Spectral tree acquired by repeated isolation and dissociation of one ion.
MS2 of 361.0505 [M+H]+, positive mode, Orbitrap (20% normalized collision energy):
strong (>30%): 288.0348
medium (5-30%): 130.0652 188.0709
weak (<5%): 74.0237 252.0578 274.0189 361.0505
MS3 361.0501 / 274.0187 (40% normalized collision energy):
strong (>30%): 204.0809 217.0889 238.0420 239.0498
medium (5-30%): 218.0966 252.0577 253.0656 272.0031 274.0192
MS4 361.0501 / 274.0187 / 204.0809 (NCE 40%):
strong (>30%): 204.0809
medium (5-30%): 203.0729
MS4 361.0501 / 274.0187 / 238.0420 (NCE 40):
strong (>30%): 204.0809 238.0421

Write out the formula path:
C18H15Cl2N2O2+, minus C3H5NO2 gives C15H10Cl2N+, minus Cl2 gives C15H10N+
C18H15Cl2N2O2+, minus C3H5NO2 gives C15H10Cl2N+, minus ClH gives C15H9ClN+
formula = C18H14Cl2N2O2
smiles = O=C(O)C1Cc2c([nH]c3ccccc23)C(c2ccc(Cl)cc2Cl)N1
name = GNF-Pf-4188
